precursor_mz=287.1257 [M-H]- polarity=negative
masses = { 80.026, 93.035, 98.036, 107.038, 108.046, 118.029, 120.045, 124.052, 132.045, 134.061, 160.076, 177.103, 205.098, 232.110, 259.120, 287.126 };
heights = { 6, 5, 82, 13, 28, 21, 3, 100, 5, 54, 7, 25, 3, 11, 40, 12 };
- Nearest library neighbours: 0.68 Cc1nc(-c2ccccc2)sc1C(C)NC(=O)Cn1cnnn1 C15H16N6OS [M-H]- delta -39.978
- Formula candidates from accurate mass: C10H20ClF3N4 (+0.4 ppm), C8H17ClN10 (+1.2 ppm), C13H16N6O2 (-1.7 ppm), C8H19F3N6S (-4.9 ppm), C13H18F6 (+5.9 ppm); 27 CHNOPSFCl formulas within 10 ppm
- Molecular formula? C13H16N6O2
- Can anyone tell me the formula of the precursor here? C13H15N6O2-
- Which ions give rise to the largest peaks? 177.103 C10H13N2O-, 160.076 C10H10NO-, 134.061 C8H8NO-, 118.029 C7H4NO-, 108.046 C6H6NO-
- Name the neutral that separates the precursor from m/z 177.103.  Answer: C3H2N4O
- Structure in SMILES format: O=C(Cn1cnnn1)N1CCN(c2ccccc2O)CC1
- Instrument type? Bruker timsTOF Pro 2
- Collision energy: 20/40/60 eV combined
- Collision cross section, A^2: 163.1
